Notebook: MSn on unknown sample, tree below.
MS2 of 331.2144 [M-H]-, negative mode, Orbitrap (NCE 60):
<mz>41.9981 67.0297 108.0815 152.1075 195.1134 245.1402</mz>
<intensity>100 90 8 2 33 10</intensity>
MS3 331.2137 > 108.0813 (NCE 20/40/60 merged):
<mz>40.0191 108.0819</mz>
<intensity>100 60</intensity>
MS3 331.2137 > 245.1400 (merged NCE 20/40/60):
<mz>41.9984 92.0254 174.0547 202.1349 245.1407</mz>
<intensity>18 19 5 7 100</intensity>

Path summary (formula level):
C18H27N4O2- -(C11H17N3O2)-> C7H10N-
C18H27N4O2- -(C5H10O)-> C13H17N4O-
Formula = C18H28N4O2
Smiles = CC1(C)CCC(NC(=O)c2ccnn2C2CCCC2)(C(N)=O)CC1
